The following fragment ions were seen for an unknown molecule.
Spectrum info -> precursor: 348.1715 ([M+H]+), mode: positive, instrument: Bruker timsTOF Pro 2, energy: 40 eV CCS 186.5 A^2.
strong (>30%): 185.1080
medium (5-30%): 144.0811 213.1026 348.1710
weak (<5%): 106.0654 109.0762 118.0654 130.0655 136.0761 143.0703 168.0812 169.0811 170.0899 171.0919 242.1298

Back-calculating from [M+H]+, 348.1715 - 1.0073 yields a neutral mass of 347.1642 Da.
Taking C21H21N3O2 from the 52 candidates at 10 ppm (+2.4 ppm error, RDBE 13).
Given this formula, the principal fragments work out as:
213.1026 C13H13N2O+, loss of C8H9NO
185.1080 C12H13N2+, loss of C9H9NO2
144.0811 C10H10N+, loss of C11H12N2O2
136.0761 C8H10NO+, loss of C13H12N2O
130.0655 C9H8N+, loss of C12H14N2O2
The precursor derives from 1-(3,4-dihydro-2H-1,4-benzoxazin-4-yl)-2-(3,5-dimethyl-1-phenyl-1H-pyrazol-4-yl)ethan-1-one (C21H21N3O2), SMILES Cc1nn(-c2ccccc2)c(C)c1CC(=O)N1CCOc2ccccc21.
